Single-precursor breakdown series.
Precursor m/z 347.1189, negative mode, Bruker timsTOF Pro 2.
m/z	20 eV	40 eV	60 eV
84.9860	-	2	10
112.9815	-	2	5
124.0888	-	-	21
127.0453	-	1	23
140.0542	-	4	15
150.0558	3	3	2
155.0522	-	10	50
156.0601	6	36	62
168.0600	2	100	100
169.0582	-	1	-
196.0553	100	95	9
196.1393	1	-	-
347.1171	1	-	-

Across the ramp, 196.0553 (C8H10N3OS-) is the base peak at the low end and 168.0600 (C7H10N3S-) at the high end.
Which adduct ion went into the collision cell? [M-H]-. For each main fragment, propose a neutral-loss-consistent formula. 196.0553 C8H10N3OS-; 168.0600 C7H10N3S-. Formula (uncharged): C16H20N4O3S. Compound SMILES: COc1ccc(C(=O)NC(=O)CSc2n[nH]c(C(C)(C)C)n2)cc1.
